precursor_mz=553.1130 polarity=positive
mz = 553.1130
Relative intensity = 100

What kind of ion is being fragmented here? [M+H]+
So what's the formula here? C31H20O10
What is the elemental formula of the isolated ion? C31H21O10+
MS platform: Orbitrap ID-X
Collision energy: 20% (normalized)
